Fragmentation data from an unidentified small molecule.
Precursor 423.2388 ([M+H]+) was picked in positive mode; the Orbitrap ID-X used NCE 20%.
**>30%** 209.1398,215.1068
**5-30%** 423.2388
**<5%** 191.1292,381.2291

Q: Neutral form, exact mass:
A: 422.2318
Q: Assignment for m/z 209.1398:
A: C10H17N4O+
Q: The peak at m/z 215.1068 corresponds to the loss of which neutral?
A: C10H16N4O
Q: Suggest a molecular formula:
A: C24H30N4O3
Q: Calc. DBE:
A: 12
Q: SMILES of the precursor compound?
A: CC(=O)Nc1cn[nH]c1C1CCCN(C(=O)Cc2coc3cc(C)c(C(C)C)cc23)C1
